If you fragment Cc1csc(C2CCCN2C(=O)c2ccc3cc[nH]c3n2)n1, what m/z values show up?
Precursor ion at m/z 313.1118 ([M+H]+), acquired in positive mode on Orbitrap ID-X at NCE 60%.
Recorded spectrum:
**over 30%** 135.0553 / 137.0294 / 152.0529
**5 to 30%** 112.0216 / 117.0447 / 119.0731 / 150.0373
**up to 5%** 44.9794 / 73.0106 / 111.0263 / 118.0651 / 145.0399
